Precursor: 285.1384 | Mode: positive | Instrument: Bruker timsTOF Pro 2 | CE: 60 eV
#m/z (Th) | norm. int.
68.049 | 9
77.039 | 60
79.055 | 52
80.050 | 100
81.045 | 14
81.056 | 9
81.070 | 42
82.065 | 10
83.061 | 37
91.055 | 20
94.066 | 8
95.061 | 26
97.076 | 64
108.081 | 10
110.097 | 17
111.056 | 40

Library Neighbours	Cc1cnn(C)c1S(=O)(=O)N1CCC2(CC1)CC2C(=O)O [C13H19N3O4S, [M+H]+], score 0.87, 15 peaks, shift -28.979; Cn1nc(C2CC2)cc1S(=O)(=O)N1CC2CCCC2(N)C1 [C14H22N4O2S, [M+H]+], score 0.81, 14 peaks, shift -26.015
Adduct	[M+H]+
Formula	C12H20N4O2S
Fragments	97.076 C5H9N2+; 95.061 C5H7N2+; 91.055 C7H7+; 83.061 C4H7N2+; 81.070 C6H9+; 80.050 C5H6N+; 79.055 C6H7+; 77.039 C6H5+
Smiles	Cc1cnn(C)c1S(=O)(=O)N1CC(N)C2(CCC2)C1
